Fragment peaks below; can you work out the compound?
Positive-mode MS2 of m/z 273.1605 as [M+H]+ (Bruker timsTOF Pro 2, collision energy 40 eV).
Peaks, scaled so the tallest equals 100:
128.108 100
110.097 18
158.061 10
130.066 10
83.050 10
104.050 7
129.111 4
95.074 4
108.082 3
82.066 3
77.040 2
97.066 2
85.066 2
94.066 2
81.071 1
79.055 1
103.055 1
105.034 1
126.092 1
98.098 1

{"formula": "C16H20N2O2", "smiles": "OCC1CCN(Cc2cc(-c3ccccc3)no2)CC1"}
